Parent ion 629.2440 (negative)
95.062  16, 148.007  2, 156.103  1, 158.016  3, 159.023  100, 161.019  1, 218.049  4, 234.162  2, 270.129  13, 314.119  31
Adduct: [2M-H]-
Formula: C13H21N3O4S
Fragments: 218.049 C8H12NO4S-, 159.023 C5H7N2O2S-, 95.062 C5H7N2-
Smiles: Cc1n[nH]c(C)c1S(=O)(=O)N1CCCCCCC1C(=O)O
Instrument: Bruker timsTOF Pro 2
Collision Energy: 60 eV
Ccs: 236.6
